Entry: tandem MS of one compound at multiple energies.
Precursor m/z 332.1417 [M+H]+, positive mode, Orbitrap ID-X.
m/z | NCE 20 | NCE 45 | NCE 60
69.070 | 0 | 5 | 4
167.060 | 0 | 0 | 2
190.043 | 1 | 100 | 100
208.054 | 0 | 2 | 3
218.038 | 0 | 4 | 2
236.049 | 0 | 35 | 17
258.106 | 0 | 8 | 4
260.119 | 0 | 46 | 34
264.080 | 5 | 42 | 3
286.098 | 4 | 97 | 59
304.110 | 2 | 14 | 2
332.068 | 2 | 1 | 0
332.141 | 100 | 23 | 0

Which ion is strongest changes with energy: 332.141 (C17H22N3O2S+) at the low end, 190.043 (C9H8N3S+) at the high end.
{"formula": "C17H21N3O2S", "smiles": "CCOC(=O)C1CCc2sc3ncnc(NC4CCCC4)c3c21"}
